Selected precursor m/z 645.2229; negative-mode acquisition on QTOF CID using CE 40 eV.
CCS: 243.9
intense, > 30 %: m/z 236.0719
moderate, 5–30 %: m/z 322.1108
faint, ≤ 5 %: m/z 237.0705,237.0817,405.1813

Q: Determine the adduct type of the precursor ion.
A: [2M-H]-
Q: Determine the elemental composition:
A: C19H17NO4
Q: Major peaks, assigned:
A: 322.1108 C19H16NO4-, 237.0817 C15H11NO2-, 236.0719 C15H10NO2-
Q: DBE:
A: 12
Q: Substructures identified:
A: carboxylic acid, nitrile, benzene ring
Q: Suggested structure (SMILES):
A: OC(=O)C(C)(C)Oc1cc2c(cc1-c1cccc(C#N)c1)CCO2
